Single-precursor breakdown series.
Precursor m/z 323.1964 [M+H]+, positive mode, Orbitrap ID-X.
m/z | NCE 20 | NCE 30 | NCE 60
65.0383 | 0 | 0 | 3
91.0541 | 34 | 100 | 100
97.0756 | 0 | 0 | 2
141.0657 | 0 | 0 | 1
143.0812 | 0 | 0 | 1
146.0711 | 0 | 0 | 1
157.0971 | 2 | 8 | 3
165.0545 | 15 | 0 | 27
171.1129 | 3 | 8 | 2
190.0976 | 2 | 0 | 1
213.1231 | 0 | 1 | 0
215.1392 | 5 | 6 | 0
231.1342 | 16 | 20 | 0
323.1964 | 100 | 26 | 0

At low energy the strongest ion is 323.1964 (C17H27N2O4+), but at high energy 91.0541 (C7H7+) outgrows it.
FRAGMENTS	231.1342 C10H19N2O4+, 91.0541 C7H7+
FORMULA	C17H26N2O4
SMILES	CCOC(=O)N1CCN(CC(O)COCc2ccccc2)CC1
